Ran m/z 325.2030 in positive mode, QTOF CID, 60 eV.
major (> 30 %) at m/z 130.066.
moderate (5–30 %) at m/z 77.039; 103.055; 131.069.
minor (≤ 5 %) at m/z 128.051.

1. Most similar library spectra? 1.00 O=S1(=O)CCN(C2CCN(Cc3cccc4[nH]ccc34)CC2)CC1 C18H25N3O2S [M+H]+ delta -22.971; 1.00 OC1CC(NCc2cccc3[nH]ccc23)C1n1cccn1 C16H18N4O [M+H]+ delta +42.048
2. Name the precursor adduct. [M+H]+
3. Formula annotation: C19H24N4O
4. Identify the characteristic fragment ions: 77.039 = phenyl
5. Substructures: secondary amine, benzene ring, indole, pyrazole
6. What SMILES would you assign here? CCn1cc(C2OCCCC2NCc2cccc3cc[nH]c23)cn1
